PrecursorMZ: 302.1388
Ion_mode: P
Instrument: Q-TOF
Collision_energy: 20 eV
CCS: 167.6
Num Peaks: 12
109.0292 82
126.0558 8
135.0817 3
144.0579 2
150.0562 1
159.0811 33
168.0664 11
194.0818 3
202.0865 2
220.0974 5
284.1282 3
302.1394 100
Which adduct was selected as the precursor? [M+H]+. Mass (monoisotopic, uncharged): 301.1314. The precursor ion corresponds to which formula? C17H20NO4+. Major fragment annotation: 168.0664 C8H10NO3+; 159.0811 C11H11O+; 109.0292 C6H5O2+. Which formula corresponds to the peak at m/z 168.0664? C8H10NO3+. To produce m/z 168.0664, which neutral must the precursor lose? C9H10O. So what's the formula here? C17H19NO4. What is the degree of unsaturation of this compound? 9. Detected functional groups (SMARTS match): amide; alcohol; methoxy; benzene ring; pyrrolidine; furan. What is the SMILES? C1(O)CC(c2cccc(OC)c2)N(C(=O)c2ccoc2C)C1.
